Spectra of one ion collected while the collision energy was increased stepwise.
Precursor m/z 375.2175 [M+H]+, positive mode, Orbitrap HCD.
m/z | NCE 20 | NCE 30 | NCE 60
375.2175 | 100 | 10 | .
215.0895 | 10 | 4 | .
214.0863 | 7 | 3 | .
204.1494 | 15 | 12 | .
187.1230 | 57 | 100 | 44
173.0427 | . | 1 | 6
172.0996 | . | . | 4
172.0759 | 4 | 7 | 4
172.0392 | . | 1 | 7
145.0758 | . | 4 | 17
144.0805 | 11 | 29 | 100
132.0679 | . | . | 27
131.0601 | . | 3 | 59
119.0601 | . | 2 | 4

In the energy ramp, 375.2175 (C23H27N4O+) starts as the base peak and 144.0805 (C10H10N+) ends as it.
FORMULA: C23H26N4O
SMILES: CC(C)CC(NC(=O)Cc1cn(C)c2ccccc12)c1nc2ccccc2[nH]1
